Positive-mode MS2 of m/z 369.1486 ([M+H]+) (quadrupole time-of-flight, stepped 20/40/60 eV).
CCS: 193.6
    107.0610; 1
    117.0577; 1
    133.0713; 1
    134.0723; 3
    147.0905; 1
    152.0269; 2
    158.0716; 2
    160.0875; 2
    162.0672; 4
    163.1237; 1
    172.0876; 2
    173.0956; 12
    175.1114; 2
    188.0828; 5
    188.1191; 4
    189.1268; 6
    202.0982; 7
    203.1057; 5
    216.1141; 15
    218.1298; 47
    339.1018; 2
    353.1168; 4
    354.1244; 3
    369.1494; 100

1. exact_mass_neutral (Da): 368.1404
2. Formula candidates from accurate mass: C14H25FN2O6S (-1.1 ppm), C20H21ClN4O (+2.5 ppm), C15H26FO7P (+3.5 ppm), C23H17FN4 (-6.5 ppm); 98 CHNOPSFCl formulas within 10 ppm
3. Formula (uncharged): C20H21ClN4O
4. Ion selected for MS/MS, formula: C20H22ClN4O+
5. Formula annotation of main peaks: 353.1168 C19H18ClN4O+, 202.0982 C11H12N3O+, 188.1191 C11H14N3+
6. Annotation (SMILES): C(C)(C)(C)c1nn(C)c2ncc(C(=O)N3CCc4cc(Cl)ccc43)cc12
